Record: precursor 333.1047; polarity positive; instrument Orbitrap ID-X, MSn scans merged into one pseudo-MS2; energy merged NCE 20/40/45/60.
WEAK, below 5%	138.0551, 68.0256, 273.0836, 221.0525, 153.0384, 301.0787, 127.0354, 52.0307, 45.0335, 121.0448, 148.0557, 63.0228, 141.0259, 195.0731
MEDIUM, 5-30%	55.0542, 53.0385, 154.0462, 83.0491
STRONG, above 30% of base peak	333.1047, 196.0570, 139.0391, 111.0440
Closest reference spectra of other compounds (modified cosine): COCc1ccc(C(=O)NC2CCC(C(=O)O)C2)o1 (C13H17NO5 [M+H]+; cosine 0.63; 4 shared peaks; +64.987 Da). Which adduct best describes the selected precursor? [M+H]+. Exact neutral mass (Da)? 332.0972. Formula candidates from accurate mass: C11H22ClFN2O4S (+0.4 ppm), C17H14F2N2O3 (+0.5 ppm), C18H18FO3P (-1.0 ppm); 41 CHNOPSFCl formulas within 5 ppm. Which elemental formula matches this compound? C17H14F2N2O3. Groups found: amide, methoxy, benzene ring, pyridine, furan, aryl fluoride. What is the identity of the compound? N-(6,8-difluoro-2-methylquinolin-4-yl)-5-(methoxymethyl)furan-2-carboxamide. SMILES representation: COCc1ccc(C(=O)Nc2cc(C)nc3c(F)cc(F)cc23)o1.
